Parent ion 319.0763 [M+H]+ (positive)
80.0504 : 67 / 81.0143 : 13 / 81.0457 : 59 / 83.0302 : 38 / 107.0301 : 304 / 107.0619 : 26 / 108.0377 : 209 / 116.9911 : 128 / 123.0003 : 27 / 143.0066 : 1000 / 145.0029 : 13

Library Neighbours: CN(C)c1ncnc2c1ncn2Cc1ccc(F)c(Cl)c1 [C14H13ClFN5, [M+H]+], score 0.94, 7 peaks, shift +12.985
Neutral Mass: 318.0684
Candidate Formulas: C15H12ClFN4O (+2.1 ppm), C15H14F4OS (-3.5 ppm), C9H17Cl2FN4O3 (+9.0 ppm); 80 CHNOPSFCl formulas within 10 ppm
Formula: C15H12ClFN4O
Fragments: 143.0066 C7H5ClF+, 108.0377 C7H5F+, 107.0301 C7H4F+
Smiles: Fc1ccc(Cc2noc(C3(n4cccn4)CC3)n2)cc1Cl
Instrument: Bruker timsTOF Pro 2
Collision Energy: 60 eV
Ccs: 170.3
